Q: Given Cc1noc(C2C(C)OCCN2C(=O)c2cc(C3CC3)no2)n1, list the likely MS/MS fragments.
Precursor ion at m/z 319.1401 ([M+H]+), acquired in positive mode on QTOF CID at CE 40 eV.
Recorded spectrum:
m/e = 136.0397 108.0445 235.1076 100.0755 126.0552 80.0497 152.0707 98.0606 82.0649 99.0677 84.0445 207.1121
Relative = 100 24 15 12 8 7 7 6 6 6 4 3
CCS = 176.2
